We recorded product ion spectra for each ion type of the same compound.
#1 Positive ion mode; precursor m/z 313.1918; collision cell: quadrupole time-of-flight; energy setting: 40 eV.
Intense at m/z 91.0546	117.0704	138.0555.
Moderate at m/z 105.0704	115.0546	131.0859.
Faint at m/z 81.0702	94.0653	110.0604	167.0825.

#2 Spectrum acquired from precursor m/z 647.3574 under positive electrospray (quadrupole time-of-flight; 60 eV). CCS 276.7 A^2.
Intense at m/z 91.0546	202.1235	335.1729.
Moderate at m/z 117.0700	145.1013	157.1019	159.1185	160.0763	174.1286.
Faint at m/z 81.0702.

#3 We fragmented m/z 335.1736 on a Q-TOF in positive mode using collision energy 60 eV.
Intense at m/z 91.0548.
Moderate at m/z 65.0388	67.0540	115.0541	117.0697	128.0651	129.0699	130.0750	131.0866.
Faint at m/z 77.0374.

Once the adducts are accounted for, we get 312.1845 from 313.1918 as [M+H]+, 312.1841 from 647.3574 as [2M+Na]+, 312.1844 from 335.1736 as [M+Na]+.
Q: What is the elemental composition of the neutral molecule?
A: C19H24N2O2
Q: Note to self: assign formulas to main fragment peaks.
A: from the [2M+Na]+ precursor, 335.1729 C19H24N2NaO2+, 202.1235 C13H16NO+, 157.1019 C12H13+, 117.0700 C9H9+, 91.0546 C7H7+
Q: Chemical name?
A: 2-methyl-4-phenyl-1-[5-(propan-2-yl)-1,2-oxazole-3-carbonyl]piperidine
Q: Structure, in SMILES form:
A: CC(C)c1cc(C(=O)N2CCC(c3ccccc3)CC2C)no1
